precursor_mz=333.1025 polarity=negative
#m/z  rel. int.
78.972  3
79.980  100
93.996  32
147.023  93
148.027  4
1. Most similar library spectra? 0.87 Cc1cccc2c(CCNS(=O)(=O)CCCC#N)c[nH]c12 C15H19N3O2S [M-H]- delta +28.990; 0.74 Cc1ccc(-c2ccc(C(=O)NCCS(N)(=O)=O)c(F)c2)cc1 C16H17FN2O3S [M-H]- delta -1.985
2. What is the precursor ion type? [M-H]-
3. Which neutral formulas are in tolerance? C15H18N4O3S (-0.6 ppm), C16H19N2O4P (+4.6 ppm), C12H16F6N2O2 (-5.4 ppm), C15H23FO3S2 (+7.5 ppm); 76 CHNOPSFCl formulas within 10 ppm
4. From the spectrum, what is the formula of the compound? C15H18N4O3S
5. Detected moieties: methoxy; nitrile; sulfonamide; benzene ring; imidazole
6. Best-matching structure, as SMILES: COc1ccc(-c2c[nH]c(CNS(=O)(=O)CCCC#N)n2)cc1
7. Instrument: Bruker timsTOF Pro 2
8. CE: 40 eV
9. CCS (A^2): 199.5
